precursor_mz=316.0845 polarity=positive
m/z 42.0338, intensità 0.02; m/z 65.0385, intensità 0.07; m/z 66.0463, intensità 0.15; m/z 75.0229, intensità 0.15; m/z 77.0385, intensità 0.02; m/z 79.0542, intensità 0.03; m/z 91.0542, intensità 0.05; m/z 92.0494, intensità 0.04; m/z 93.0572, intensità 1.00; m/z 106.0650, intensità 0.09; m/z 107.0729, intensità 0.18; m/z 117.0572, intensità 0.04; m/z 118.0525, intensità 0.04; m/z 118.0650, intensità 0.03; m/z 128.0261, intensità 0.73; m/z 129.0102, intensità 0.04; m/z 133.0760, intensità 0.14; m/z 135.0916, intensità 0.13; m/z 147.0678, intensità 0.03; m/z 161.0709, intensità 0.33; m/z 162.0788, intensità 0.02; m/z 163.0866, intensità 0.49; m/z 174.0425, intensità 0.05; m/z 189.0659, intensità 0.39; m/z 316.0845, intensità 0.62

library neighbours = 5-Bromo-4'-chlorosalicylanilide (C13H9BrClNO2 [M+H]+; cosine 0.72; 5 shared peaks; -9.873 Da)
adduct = [M+H]+
formula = C16H14ClN3O2
fragments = 189.0659 C10H9N2O2+; 163.0866 C9H11N2O+; 161.0709 C9H9N2O+; 133.0760 C8H9N2+; 128.0261 C6H7ClN+; 107.0729 C7H9N+; 93.0572 C6H7N+; 75.0229 C6H3+
smiles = CN1C(=O)Cc2cc(NC(=O)Nc3cccc(Cl)c3)ccc21
instrument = Orbitrap ID-X, MSn scans merged into one pseudo-MS2
collision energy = merged NCE 20/30/40/60
